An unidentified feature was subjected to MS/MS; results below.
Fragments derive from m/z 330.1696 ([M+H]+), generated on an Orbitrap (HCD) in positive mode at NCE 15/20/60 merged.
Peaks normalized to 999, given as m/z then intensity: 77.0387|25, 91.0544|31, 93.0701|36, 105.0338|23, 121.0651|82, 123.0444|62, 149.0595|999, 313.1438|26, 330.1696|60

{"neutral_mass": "329.1627", "precursor_ion": "C19H24NO4+", "fragments": "149.0595 C9H9O2+, 123.0444 C7H7O2+, 121.0651 C8H9O+", "diagnostic_ions": "121.0651 = methoxybenzyl; 91.0544 = benzyl/tropylium; 77.0387 = phenyl", "formula": "C19H23NO4", "rdbe": "9", "groups": "methoxy, secondary amine, benzene ring", "smiles": "COc1ccc(CCNCc2ccc3c(c2)OCCO3)cc1OC"}
